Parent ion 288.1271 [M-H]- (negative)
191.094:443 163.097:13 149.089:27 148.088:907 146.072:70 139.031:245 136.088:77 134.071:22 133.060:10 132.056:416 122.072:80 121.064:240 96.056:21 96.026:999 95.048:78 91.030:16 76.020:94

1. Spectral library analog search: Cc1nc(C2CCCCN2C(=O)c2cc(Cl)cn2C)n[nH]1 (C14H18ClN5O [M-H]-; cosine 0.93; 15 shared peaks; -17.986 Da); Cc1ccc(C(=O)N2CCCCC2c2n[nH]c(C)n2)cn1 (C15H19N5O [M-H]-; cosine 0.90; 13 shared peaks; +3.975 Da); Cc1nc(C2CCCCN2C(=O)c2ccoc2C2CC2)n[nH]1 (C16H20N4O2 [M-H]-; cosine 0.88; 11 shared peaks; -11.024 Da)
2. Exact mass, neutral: 289.1339
3. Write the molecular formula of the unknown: C14H16FN5O
4. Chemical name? 3-fluoro-5-[2-(5-methyl-1H-1,2,4-triazol-3-yl)piperidine-1-carbonyl]pyridine
5. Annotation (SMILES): Cc1nc(C2CCCCN2C(=O)c2cncc(F)c2)n[nH]1
6. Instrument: Bruker timsTOF Pro 2
7. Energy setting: 40 eV
8. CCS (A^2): 166.9
